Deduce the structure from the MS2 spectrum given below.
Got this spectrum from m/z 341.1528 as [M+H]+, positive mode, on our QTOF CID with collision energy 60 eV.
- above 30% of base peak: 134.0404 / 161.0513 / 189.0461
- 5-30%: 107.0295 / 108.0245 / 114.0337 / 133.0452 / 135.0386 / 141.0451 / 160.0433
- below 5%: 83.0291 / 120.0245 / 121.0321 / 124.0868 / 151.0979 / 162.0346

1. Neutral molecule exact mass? 340.1448
2. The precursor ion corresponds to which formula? C17H18FN6O+
3. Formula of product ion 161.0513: C9H6FN2+
4. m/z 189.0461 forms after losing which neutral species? C7H12N4
5. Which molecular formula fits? C17H17FN6O
6. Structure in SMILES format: CCc1nnc2n1CCN(C(=O)c1ccc(-n3cccn3)c(F)c1)C2
7. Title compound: 1-(4-{3-ethyl-5H,6H,7H,8H-[1,2,4]triazolo[4,3-a]pyrazine-7-carbonyl}-2-fluorophenyl)-1H-pyrazole
